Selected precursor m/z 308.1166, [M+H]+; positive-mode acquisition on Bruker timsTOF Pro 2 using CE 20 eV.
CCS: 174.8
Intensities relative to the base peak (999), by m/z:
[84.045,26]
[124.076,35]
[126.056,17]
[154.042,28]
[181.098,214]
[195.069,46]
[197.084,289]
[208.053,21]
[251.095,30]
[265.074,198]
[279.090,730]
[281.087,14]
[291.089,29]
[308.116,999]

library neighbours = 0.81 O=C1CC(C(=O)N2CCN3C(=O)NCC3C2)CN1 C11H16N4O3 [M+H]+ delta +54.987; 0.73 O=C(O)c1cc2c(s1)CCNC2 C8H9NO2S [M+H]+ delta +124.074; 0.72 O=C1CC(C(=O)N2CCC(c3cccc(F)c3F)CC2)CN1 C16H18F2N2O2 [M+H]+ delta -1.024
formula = C15H18ClN3O2
rdbe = 8
groups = amide; lactam; aniline nitrogen; benzene ring; piperazine; aryl chloride
smiles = O=C1CC(C(=O)N2CCN(c3ccccc3Cl)CC2)CN1
name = 4-[4-(2-chlorophenyl)piperazine-1-carbonyl]pyrrolidin-2-one
